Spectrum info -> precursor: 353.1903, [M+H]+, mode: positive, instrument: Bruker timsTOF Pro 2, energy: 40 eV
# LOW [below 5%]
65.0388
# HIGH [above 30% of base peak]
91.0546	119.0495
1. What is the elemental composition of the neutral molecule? C18H28N2O3S
2. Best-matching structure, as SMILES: Cc1ccccc1C(=O)NC1CCN(S(=O)(=O)CC(C)(C)C)CC1
